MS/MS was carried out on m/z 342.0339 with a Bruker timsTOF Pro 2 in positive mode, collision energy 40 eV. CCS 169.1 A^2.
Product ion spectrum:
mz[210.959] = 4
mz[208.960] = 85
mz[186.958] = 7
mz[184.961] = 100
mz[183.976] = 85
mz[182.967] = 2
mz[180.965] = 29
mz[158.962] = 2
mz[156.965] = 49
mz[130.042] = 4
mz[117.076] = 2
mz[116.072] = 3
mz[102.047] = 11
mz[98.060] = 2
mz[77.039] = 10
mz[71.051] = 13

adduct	[M+H]+
neutral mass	341.0263
precursor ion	C14H17BrNO4+
fragments	208.960 C9H6BrO+; 183.976 C7H7BrN+; 180.965 C8H6Br+; 156.965 C6H6Br+; 130.042 C9H6O+; 102.047 C8H6+; 77.039 C6H5+; 71.051 C4H7O+
diagnostic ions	77.039 = phenyl
formula	C14H16BrNO4
rdbe	7
groups	carboxylic acid; amide; benzene ring; aryl bromide
smiles	O=C(O)CC(NC(=O)C1CCCO1)c1cccc(Br)c1
